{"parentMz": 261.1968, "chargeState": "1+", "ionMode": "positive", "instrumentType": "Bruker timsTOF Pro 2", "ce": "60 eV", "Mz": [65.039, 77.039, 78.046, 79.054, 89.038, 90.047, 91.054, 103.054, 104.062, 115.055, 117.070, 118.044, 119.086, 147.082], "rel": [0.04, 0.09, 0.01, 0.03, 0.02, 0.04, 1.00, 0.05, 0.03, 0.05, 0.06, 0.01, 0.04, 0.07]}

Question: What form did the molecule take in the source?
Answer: [M+H]+
Question: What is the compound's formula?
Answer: C16H24N2O
Question: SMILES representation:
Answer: CCCc1ccc(C(=O)N2CCC(N)CC2C)cc1
